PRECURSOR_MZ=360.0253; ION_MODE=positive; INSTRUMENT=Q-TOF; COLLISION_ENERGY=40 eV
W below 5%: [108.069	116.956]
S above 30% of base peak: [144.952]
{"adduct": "[M+H]+", "candidate_formulas": "C9H12F6NO3PS (+0.1 ppm), C14H9F3NO5P (+2.7 ppm), C13H14ClN3O3S2 (+4.2 ppm), C10H9F4N3O5S (-5.2 ppm), C10H7ClF5N5O2 (-7.9 ppm); 147 CHNOPSFCl formulas within 10 ppm", "formula": "C13H14ClN3O3S2", "smiles": "Cn1cc(C2CS(=O)(=O)CCN2C(=O)c2ccc(Cl)s2)cn1"}
